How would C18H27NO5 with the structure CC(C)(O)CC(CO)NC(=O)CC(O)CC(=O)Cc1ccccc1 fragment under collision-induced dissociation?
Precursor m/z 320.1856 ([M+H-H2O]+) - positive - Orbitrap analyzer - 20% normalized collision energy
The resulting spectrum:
60.0444 (224, C2H6NO+), 81.0699 (174, C6H9+), 134.1177 (98, C6H16NO2+), 187.0758 (999, C12H11O2+), 204.1024 (258, C12H14NO2+), 302.1759 (472, C18H24NO3+), 320.1864 (360, C18H26NO4+)
